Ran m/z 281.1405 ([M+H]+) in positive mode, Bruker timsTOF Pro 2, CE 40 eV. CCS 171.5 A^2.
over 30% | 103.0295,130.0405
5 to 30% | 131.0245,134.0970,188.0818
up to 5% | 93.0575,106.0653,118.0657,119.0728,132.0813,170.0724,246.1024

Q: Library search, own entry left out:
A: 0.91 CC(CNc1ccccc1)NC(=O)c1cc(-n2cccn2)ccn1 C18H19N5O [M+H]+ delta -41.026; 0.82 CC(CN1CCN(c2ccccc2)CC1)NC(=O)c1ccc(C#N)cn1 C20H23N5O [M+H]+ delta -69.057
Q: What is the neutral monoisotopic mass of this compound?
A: 280.1324
Q: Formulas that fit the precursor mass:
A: C8H18ClFN8 (+1.9 ppm), C16H16N4O (+2.9 ppm), C9H13FN10 (+8.4 ppm); 20 CHNOPSFCl formulas within 10 ppm
Q: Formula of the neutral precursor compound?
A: C16H16N4O
Q: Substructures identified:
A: amide, aniline nitrogen, nitrile, benzene ring, pyridine
Q: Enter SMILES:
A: CC(CNc1ccccc1)NC(=O)c1ccc(C#N)cn1
